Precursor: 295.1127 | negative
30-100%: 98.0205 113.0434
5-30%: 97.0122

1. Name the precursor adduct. [M-H]-
2. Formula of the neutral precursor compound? C14H20N2O3S
3. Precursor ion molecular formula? C14H19N2O3S-
4. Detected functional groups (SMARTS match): carboxylic acid, amide, piperidine, thiazole
5. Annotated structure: CC(C)(C)c1ncsc1C(=O)N1CCC(C(=O)O)CC1
6. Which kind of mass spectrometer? Bruker timsTOF Pro 2
7. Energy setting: 60 eV
8. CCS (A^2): 175.9
